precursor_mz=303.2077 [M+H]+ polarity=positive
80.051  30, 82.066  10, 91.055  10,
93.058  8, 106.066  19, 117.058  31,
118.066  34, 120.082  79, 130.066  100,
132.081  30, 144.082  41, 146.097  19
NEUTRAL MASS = 302.1994
CANDIDATE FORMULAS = C17H31ClO2 (-2.8 ppm), C18H26N2O2 (+3.3 ppm), C13H26F4N2O (+7.6 ppm), C15H30N2O2S (-7.9 ppm), C13H24F2N6 (-8.7 ppm); 12 CHNOPSFCl formulas within 10 ppm
FORMULA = C18H26N2O2
SMILES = C1CCOC(CC)C1C(=O)N1CCC(c2ccncc2)CC1
INSTRUMENT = Bruker timsTOF Pro 2
COLLISION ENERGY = 60 eV
CCS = 185.5
